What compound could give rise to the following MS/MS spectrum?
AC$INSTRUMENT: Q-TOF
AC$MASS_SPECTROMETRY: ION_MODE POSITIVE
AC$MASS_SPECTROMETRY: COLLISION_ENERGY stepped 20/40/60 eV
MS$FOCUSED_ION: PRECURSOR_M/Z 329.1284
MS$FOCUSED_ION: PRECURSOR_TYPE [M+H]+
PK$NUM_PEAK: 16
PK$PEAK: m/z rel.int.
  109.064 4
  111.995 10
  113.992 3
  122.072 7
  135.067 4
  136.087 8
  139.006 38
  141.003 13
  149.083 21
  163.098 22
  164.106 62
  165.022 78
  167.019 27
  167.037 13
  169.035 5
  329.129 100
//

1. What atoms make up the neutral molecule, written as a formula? C16H17ClN6
2. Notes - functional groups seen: tertiary amine; pyridine; imidazole; aryl chloride
3. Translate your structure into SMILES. c1(Cl)ccc2nc(CN3CCn4c(nnc4C4CC4)C3)cn2c1
